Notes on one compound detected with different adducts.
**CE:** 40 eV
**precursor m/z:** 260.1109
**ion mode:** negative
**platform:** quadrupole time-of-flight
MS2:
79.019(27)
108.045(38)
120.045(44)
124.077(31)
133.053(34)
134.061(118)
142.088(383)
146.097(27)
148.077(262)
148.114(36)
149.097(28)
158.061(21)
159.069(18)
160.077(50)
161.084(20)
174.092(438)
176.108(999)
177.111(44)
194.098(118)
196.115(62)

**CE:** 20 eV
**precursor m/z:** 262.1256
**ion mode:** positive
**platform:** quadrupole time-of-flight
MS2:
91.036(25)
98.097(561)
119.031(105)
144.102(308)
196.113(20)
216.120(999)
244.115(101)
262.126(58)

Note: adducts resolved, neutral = 261.1182 from 260.1109 as [M-H]-, 261.1183 from 262.1256 as [M+H]+.
Elemental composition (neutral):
C12H17F2NO3
Top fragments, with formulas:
from the [M-H]- precursor, 194.098 C11H13FNO-, 176.108 C11H14NO-, 174.092 C11H12NO-, 148.077 C9H10NO-, 142.088 C7H12NO2-
What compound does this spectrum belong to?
1-(3,3-difluorocyclobutanecarbonyl)-3-methylpiperidine-2-carboxylic acid
Which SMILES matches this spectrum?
CC1CCCN(C(=O)C2CC(F)(F)C2)C1C(=O)O
